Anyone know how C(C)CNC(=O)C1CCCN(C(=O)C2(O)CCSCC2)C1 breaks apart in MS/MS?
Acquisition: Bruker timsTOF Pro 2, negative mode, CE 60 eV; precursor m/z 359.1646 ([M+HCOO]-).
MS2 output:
100.0767 85 C5H10NO-
108.0459 19 C6H6NO-
140.1088 21 C8H14NO-
160.0460 8 C6H10NO2S-
169.1354 100 C9H17N2O-
